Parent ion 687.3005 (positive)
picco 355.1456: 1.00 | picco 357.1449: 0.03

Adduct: [2M+Na]+
Formula: C18H24N2O2S
Precursor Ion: C36H48N4NaO4S2+
Instrument: Bruker timsTOF Pro 2
Collision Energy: 40 eV
Ccs: 259.4
